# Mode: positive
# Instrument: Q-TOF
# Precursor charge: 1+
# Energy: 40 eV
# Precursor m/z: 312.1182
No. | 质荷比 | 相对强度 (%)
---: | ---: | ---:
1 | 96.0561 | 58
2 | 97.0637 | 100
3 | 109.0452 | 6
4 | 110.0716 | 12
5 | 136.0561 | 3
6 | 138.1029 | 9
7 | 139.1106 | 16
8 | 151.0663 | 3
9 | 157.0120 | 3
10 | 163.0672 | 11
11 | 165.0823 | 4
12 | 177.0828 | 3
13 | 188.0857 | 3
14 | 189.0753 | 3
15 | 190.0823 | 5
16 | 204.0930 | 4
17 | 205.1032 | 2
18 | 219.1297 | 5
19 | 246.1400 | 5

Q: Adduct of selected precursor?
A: [M+H]+
Q: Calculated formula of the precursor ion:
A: C14H19FN3O2S+
Q: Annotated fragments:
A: 138.1029 C7H12N3+, 110.0716 C5H8N3+, 109.0452 C7H6F+, 96.0561 C4H6N3+
Q: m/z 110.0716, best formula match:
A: C5H8N3+
Q: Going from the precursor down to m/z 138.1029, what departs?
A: C7H7FO2S
Q: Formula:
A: C14H18FN3O2S
Q: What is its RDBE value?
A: 7
Q: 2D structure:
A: CCCCc1cc(NS(=O)(=O)c2cc(C)cc(F)c2)[nH]n1
